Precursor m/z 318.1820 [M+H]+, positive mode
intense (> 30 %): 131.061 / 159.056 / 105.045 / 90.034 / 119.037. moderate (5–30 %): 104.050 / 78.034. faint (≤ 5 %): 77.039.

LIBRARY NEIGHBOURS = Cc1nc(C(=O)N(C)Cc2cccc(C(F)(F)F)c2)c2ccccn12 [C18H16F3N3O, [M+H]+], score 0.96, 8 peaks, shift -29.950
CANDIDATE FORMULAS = C10H23N9OS (+0.3 ppm), C17H23N3O3 (+2.5 ppm), C14H27ClF3NO (+4.4 ppm), C10H20FN9O2 (+7.3 ppm), C14H27N3O3S (-8.2 ppm); 22 CHNOPSFCl formulas within 10 ppm
FORMULA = C17H23N3O3
FRAGMENTS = 159.056 C9H7N2O+; 131.061 C8H7N2+; 78.034 C5H4N+
SMILES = COC(=O)CCN(CC(C)C)C(=O)c1nc(C)n2ccccc12
NAME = methyl 3-(1-{3-methylimidazo[1,5-a]pyridin-1-yl}-N-(2-methylpropyl)formamido)propanoate
INSTRUMENT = Bruker timsTOF Pro 2
COLLISION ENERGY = 60 eV
CCS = 174.6
